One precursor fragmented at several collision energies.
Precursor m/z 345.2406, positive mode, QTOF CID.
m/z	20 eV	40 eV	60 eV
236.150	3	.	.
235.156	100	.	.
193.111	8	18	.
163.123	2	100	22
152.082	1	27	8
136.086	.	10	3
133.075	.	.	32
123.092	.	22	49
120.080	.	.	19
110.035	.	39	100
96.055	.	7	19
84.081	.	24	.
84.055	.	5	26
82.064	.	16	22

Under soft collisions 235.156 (C12H19N4O+) leads; under hard collisions 110.035 (C4H4N3O+) leads.
Question: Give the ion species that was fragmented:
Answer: [M+H]+
Question: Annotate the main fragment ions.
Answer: 235.156 C12H19N4O+, 193.111 C9H13N4O+, 163.123 C10H15N2+, 152.082 C7H10N3O+, 136.086 C7H10N3+, 133.075 C8H9N2+, 123.092 C7H11N2+, 120.080 C8H10N+
Question: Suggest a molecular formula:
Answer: C18H28N6O
Question: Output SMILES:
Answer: Cc1nn(C)c(C)c1C1CCCN1CC(=O)Nc1ccnn1C(C)C
